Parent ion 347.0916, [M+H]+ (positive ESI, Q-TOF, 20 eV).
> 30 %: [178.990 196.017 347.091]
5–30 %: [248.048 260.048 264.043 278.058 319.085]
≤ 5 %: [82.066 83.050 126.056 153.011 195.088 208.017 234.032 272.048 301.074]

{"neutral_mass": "346.0833", "precursor_ion": "C16H16ClN4O3+", "fragments": "248.048 C13H11ClNO2+; 196.017 C9H7ClNO2+; 178.990 C9H4ClO2+", "formula": "C16H15ClN4O3", "rdbe": "11", "groups": "amide, alcohol, benzene ring, pyrrolidine, furan, aryl chloride", "smiles": "O=C(c1cc2cc(Cl)ccc2o1)N1CCC(O)(Cn2ccnn2)C1"}
